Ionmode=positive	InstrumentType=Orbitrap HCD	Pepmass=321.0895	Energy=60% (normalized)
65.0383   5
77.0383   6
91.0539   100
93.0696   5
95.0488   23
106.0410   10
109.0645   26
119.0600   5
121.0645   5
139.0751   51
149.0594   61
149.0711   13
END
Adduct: [M+H]+
Fragments: 149.0594 C9H9O2+, 109.0645 C7H9O+, 91.0539 C7H7+
Diagnostic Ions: 77.0383 = phenyl
Formula: C15H16N2O4S
Rdbe: 9
Smiles: COc1cc(C(=O)NCc2nc(C)c(C(=O)O)s2)ccc1C
